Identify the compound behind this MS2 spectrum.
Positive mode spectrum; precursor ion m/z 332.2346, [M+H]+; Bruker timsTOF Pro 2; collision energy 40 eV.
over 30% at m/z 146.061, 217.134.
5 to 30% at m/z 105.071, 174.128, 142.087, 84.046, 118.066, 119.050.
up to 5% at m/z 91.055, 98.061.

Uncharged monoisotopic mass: 331.2260
What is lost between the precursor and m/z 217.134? C6H13NO
Notable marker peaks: 91.055 = benzyl/tropylium
Assigned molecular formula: C19H29N3O2
Resolved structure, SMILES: CC1CN(C(=O)NCc2ccccc2CN2CCCC2)CC(C)O1
Best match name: 2,6-dimethyl-N-({2-[(pyrrolidin-1-yl)methyl]phenyl}methyl)morpholine-4-carboxamide
